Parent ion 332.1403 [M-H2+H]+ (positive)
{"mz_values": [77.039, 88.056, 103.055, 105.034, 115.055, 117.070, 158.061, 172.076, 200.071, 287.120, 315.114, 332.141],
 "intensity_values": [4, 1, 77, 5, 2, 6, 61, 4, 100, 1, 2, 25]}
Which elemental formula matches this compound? C20H19N3O2. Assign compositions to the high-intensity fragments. 200.071 C12H10NO2+, 158.061 C10H8NO+, 117.070 C9H9+, 103.055 C8H7+, 77.039 C6H5+. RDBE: 13. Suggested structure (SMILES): N1(C)Cc2ccccc2C(NC(=O)c2c[nH]c(=O)c3ccccc23)C1. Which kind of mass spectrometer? Bruker timsTOF Pro 2. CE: stepped 20/40/60 eV. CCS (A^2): 177.1.
